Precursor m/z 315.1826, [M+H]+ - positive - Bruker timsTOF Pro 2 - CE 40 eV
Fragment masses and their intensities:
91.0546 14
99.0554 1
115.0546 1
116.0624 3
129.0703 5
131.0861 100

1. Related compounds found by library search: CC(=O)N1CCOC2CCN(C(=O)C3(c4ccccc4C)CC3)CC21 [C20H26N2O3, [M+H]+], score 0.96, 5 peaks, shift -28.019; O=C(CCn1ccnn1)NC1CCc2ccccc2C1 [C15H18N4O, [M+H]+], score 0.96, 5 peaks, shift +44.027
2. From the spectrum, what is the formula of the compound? C17H22N4O2
3. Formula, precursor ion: C17H23N4O2+
4. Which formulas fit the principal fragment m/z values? 131.0861 C10H11+; 129.0703 C10H9+; 116.0624 C9H8+; 91.0546 C7H7+
5. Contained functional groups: urea, benzene ring
6. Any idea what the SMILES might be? Cc1noc(CCNC(=O)N(C)C2CCc3ccccc3C2)n1
